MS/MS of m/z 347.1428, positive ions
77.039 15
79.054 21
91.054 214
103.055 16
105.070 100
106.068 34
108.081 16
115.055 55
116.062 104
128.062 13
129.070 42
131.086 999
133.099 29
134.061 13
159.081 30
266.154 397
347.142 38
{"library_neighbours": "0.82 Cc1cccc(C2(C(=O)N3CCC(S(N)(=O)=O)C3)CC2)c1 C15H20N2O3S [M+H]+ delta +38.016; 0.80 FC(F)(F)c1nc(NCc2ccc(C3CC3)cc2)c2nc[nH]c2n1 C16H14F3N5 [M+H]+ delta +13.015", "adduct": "[M+H]+", "candidate_formulas": "C11H22N8OS2 (-0.8 ppm), C18H22N2O3S (+1.2 ppm), C15H20F6O2 (-3.5 ppm); 78 CHNOPSFCl formulas within 10 ppm", "formula": "C18H22N2O3S", "fragments": "266.154 C18H20NO+; 131.086 C10H11+; 91.054 C7H7+", "diagnostic_ions": "91.054 = benzyl/tropylium", "smiles": "Cc1ccc(CC(C)C(=O)Nc2cccc(CS(N)(=O)=O)c2)cc1", "instrument": "Bruker timsTOF Pro 2", "collision_energy": "stepped 20/40/60 eV", "ccs": "179.3"}
